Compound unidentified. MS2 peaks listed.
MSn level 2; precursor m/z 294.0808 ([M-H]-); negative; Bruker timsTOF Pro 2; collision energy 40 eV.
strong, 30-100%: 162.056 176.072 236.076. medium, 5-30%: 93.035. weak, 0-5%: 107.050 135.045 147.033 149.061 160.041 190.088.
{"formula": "C14H17NO4S", "smiles": "c1c(OCC(=O)O)cccc1C(=O)N1CCSC(C)C1"}
